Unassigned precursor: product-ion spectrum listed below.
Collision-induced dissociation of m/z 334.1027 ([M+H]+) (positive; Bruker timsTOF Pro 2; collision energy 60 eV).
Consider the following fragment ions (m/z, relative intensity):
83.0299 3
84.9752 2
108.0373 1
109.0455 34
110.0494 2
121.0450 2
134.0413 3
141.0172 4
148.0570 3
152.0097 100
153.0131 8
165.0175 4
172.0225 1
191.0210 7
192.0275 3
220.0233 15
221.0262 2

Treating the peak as [M+H]+ leaves a neutral of 334.1027 - 1.0073 = 333.0954 Da.
10 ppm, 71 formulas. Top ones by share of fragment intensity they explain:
C13H17F2N3O3S -1.3 ppm, 91%
C16H16FN3O2S +2.1 ppm, 100%
C11H17ClFN7S +4.7 ppm, 95%
C13H14F3N3O4 +5.4 ppm, 94%
The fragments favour C16H16FN3O2S (+2.1 ppm; RDBE 10).
Explained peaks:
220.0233 C11H7FNOS+, loss of C5H10N2O
109.0455 C7H6F+, loss of C9H11N3O2S; fluorobenzyl
Fragment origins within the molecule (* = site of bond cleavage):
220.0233 *C(=O)c1csc(Cc2cccc(F)c2)n1
109.0455 *Cc1cccc(F)c1
We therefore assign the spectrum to CC1(C(N)=O)CN(C(=O)c2csc(Cc3cccc(F)c3)n2)C1, a compound of formula C16H16FN3O2S.
